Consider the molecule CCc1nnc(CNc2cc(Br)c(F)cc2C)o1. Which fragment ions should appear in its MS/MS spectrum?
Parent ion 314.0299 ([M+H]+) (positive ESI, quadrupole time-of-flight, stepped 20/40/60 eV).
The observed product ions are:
1) 215.9825/100.0
2) 99.0560/30.8
3) 136.0564/17.0
4) 137.0642/6.7
5) 108.0374/6.2
6) 109.0451/4.8
7) 186.9557/4.6
8) 107.0297/2.9
9) 135.0483/2.4
